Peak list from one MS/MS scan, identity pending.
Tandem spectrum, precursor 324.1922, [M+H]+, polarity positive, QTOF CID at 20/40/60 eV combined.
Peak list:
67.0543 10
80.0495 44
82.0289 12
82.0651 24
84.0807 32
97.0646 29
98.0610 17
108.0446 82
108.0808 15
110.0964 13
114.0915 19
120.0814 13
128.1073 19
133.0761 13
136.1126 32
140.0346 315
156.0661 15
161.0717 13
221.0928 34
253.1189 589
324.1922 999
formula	C16H25N3O4
smiles	COCc1cc(C(=O)N2CC(OC)CC2CN2CCCC2)no1
